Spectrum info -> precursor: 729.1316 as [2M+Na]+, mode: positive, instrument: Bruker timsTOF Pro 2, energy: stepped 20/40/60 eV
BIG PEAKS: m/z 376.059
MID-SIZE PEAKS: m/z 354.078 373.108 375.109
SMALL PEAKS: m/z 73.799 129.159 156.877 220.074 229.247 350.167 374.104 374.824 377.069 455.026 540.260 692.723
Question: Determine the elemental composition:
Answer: C14H15F4NO3S
Question: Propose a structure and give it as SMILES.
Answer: C1CS(=O)(=O)CCC1CNC(=O)c1ccc(F)c(C(F)(F)F)c1
